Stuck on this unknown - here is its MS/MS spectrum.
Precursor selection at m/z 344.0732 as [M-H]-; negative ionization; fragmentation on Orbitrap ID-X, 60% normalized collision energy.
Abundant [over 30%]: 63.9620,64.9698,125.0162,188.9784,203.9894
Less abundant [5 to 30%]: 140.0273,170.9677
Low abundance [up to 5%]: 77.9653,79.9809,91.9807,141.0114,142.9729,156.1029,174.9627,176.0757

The [M-H]- assignment implies a neutral mass of 344.0732 + 1.0073 = 345.0805 Da.
Mass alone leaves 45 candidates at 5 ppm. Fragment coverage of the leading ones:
C15H20ClNO4S +0.9 ppm, 47%
C14H20NO5PS +1.4 ppm, 47%
C11H21FNO6PS -1.9 ppm, 47%
C12H22F2NO2PS2 +2.1 ppm, 47%
C9H21ClN5O3PS +3.9 ppm, 47%
Coverage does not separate C15H20ClNO4S from C14H20NO5PS; the formula is C15H20ClNO4S (+0.9 ppm, RDBE 6).
Top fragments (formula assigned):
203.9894 C7H7ClNO2S-, loss of C8H12O2
188.9784 C7H6ClO2S-, loss of C8H13NO2
170.9677 C7H4ClOS-, loss of C8H15NO3
125.0162 C7H6Cl-, loss of C8H13NO4S
79.9809 H2NO2S-, loss of C15H17ClO2
64.9698 HO2S-, loss of C15H18ClNO2
63.9620 O2S-, loss of C15H19ClNO2
Structural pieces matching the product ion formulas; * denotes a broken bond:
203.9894 *N(*)S(=O)(=O)c1cc(Cl)ccc1C
188.9784 *S(=O)(=O)c1cc(Cl)ccc1C
125.0162 *c1cc(Cl)ccc1C
What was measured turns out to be C1C(CCC(=O)O)CCCN1S(=O)(=O)c1cc(Cl)ccc1C, i.e. C15H20ClNO4S.
